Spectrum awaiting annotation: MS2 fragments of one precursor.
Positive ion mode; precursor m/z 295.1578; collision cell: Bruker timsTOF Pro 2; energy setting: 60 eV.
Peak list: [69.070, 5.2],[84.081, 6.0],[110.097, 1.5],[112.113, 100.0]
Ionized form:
[M+H]+
Formula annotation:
C16H23ClN2O
SMILES:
Cc1cc(C)c(NC(=O)C(C)N2CCCCC2)c(Cl)c1
